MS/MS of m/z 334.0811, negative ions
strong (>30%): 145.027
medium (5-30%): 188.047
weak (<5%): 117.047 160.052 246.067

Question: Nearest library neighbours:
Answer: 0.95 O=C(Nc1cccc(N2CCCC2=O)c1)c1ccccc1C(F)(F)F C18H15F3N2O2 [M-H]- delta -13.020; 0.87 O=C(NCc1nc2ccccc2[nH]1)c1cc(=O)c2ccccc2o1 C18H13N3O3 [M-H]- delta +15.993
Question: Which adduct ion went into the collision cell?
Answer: [M-H]-
Question: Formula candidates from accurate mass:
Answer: C16H12F3N3O2 (+0.6 ppm), C18H16ClF2NO (-1.4 ppm), C12H22N3O2PS2 (-2.2 ppm), C10H18Cl2F3N5 (-2.3 ppm), C8H16F3N5O4S (+2.6 ppm); 81 CHNOPSFCl formulas within 10 ppm
Question: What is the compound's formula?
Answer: C16H12F3N3O2
Question: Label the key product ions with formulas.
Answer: 188.047 C9H6N3O2-; 160.052 C8H6N3O-; 145.027 C7H4F3-
Question: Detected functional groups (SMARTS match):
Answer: amide, benzene ring, furan, pyrimidine, trifluoromethyl
Question: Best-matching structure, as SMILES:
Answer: Cc1oc2ncnc(NC(=O)c3ccccc3C(F)(F)F)c2c1C
Question: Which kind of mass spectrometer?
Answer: Bruker timsTOF Pro 2
Question: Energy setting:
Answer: 40 eV
Question: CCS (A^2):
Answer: 170.9
